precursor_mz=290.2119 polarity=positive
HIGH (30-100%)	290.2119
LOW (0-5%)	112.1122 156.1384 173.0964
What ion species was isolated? [M+H]+
Candidate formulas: C11H27N7S (-0.8 ppm), C18H27NO2 (+1.5 ppm), C15H28FNO3 (-2.4 ppm), C13H28ClN5 (+4.5 ppm)
What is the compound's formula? C18H27NO2
Proposed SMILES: CC1CCCN(CC(O)COc2ccc3c(c2)CCC3)C1
Instrument: Orbitrap ID-X
Which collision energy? NCE 20
